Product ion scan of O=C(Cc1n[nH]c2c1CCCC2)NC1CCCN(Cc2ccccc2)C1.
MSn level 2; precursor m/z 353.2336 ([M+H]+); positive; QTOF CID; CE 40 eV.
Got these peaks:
peak_mz, relative abundance
84.0818, 26
91.0549, 679
135.0924, 68
163.0874, 221
174.1286, 999
191.1553, 66
225.1397, 27
246.1615, 46
253.1345, 28
353.2344, 51
Collision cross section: 191.9
